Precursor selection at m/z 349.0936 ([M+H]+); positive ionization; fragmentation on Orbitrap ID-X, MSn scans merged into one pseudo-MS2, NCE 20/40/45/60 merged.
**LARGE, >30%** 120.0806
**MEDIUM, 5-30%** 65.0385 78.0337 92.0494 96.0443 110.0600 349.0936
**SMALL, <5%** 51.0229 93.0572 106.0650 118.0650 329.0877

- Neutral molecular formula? C13H15F3N4O2S
- What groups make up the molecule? sulfonamide; pyridine; pyrazole; trifluoromethyl
- What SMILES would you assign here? Cn1nc(C(F)(F)F)cc1S(=O)(=O)NCCCc1ccccn1
